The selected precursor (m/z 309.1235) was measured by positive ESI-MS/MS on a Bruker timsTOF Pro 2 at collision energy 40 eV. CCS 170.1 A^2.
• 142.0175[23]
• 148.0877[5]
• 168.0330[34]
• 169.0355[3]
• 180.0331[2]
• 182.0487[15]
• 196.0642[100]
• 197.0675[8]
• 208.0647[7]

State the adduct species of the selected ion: [M+H]+. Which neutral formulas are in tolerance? C10H18ClFN6O2 (-0.5 ppm), C13H17ClN6O (+3.2 ppm), C8H17FN8O2S (-5.5 ppm); 45 CHNOPSFCl formulas within 10 ppm. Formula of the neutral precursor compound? C13H17ClN6O. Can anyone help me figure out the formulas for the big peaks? 196.0642 C9H11ClN3+; 182.0487 C8H9ClN3+; 168.0330 C7H7ClN3+; 148.0877 C8H10N3+; 142.0175 C5H5ClN3+. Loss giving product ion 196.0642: C4H7N3O. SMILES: COCc1n[nH]c(C2CCCCN2c2ncc(Cl)cn2)n1. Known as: 5-chloro-2-{2-[3-(methoxymethyl)-1H-1,2,4-triazol-5-yl]piperidin-1-yl}pyrimidine.
